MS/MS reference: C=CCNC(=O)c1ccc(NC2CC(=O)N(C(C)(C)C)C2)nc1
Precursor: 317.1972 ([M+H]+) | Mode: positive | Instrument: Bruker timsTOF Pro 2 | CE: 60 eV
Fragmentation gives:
66.034/0.04[C4H4N+] 70.029/0.02[C3H4NO+] 78.034/0.17[C5H4N+] 84.045/1.00[C4H6NO+] 93.045/0.20[C5H5N2+] 94.053/0.25[C5H6N2+] 95.060/0.08[C5H7N2+] 106.029/0.06[C6H4NO+] 116.050/0.02[C8H6N+] 118.052/0.03[C7H6N2+] 119.060/0.03[C7H7N2+] 120.056/0.06[C6H6N3+] 121.040/0.24[C6H5N2O+] 123.056/0.13[C6H7N2O+] 133.077/0.03[C8H9N2+] 138.066/0.02[C6H8N3O+] 149.058/0.03 178.098/0.08[C9H12N3O+]
CCS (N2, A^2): 182.8
